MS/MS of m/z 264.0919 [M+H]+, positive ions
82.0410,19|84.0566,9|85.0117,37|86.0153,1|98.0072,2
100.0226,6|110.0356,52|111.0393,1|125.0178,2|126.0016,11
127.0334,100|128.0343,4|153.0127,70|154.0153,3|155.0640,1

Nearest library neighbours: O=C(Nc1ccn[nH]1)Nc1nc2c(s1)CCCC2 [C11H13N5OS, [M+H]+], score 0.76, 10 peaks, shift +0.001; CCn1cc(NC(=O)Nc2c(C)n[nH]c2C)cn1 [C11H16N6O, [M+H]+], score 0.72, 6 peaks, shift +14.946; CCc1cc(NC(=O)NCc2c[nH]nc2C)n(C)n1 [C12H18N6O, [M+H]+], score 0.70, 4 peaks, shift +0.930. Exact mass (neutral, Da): 263.0841. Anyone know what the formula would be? C11H13N5OS. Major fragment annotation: 153.0127 C6H5N2OS+; 127.0334 C5H7N2S+; 110.0356 C4H4N3O+. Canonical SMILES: O=C(Nc1cc[nH]n1)Nc1nc(C2CCC2)cs1. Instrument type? Bruker timsTOF Pro 2. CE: 60 eV. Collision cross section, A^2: 158.3.
